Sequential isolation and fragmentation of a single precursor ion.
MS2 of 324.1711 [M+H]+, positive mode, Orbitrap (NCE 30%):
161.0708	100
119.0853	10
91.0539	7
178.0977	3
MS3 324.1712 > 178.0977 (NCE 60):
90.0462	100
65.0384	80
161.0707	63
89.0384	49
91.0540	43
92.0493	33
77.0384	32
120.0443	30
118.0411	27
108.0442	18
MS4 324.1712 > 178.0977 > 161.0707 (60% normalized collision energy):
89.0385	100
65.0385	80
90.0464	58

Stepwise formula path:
C19H22N3O2+ -(C10H10O)-> C9H12N3O+ -(H3N)-> C9H9N2O+
1. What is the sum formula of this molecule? C19H21N3O2
2. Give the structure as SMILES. CCC(C(=O)NCc1cc(-c2ccco2)n(C)n1)c1ccccc1
